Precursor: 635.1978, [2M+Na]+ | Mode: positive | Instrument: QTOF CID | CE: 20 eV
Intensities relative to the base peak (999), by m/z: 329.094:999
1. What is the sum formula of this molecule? C15H18N2O3S
